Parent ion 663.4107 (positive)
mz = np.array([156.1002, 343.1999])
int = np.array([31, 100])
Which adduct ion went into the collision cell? [2M+Na]+. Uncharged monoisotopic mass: 320.2100. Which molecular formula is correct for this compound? C18H28N2O3. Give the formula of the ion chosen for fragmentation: C36H56N4NaO6+. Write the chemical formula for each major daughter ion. 343.1999 C18H28N2NaO3+; 156.1002 C6H15NNaO2+. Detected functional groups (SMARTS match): alcohol; urea; benzene ring. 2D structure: Cc1ccc2c(c1)C(NC(=O)N(CC(C)O)C(C)CO)CCC2. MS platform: Bruker timsTOF Pro 2. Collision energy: 40 eV. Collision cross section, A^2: 251.1.
